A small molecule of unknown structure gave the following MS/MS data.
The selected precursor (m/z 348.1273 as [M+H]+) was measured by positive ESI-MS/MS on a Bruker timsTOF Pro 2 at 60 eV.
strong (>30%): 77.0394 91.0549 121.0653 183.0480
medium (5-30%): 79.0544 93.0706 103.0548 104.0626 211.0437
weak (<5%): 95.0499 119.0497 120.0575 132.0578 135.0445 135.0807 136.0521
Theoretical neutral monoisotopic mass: 347.1191. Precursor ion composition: C18H22NO4S+. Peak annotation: 183.0480 C9H11O2S+; 121.0653 C8H9O+; 104.0626 C8H8+; 91.0549 C7H7+; 77.0394 C6H5+. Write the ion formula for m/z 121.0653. C8H9O+. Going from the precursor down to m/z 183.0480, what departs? C9H11NO2. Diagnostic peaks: 77.0394 = phenyl. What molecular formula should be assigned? C18H21NO4S. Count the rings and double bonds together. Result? 9. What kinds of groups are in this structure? amide, benzene ring, furan. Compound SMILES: Cc1cc(S(C)(=O)=O)cc(C(=O)N2CCCc3occc3C2)c1C.
